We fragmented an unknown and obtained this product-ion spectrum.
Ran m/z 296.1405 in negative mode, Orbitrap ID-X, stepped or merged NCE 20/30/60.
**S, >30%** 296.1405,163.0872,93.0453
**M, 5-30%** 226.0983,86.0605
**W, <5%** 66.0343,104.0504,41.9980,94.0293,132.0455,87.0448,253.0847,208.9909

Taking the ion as [M-H]-, the neutral mass is 296.1405 + 1.0073 = 297.1478 Da.
11 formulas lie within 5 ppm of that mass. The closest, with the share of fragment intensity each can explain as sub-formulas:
C17H19N3O2 +0.2 ppm, 100%
C8H21FN7O2P -0.2 ppm, 98%
C12H20ClN7 +3.0 ppm, 95%
Parsimony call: C17H19N3O2 (+0.2 ppm, RDBE 10) beats C8H21FN7O2P, which covers the fragments equally but needs more heteroatom kinds.
Peak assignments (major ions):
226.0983 C13H12N3O-, loss of C4H6O
163.0872 C9H11N2O-, loss of C8H7NO
93.0453 C5H5N2-, loss of C12H13NO2
86.0605 C4H8NO-, loss of C13H10N2O
Parts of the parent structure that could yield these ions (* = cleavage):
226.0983 *Nc1cc(C(=O)NCc2ccccc2)ccn1
163.0872 *c1ccnc(NC(=O)C(C)C)c1
93.0453 *Nc1cc(*)ccn1
86.0605 *NC(=O)C(C)C
Candidate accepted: CC(C)C(=O)Nc1cc(C(=O)NCc2ccccc2)ccn1, C17H19N3O2.
